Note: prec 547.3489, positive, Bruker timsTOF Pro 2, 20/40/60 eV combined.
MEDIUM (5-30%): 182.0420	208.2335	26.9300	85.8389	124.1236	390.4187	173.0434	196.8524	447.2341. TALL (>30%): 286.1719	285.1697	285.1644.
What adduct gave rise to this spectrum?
[2M+Na]+
Elemental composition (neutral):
C14H22N4O
Which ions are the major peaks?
285.1697 C14H22N4NaO+
Note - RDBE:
6
Best-matching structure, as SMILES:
CCN1CC(NC(C)c2cc3n(n2)CCC3)CC1=O
Q: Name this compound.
1-ethyl-4-[(1-{4H,5H,6H-pyrrolo[1,2-b]pyrazol-2-yl}ethyl)amino]pyrrolidin-2-one
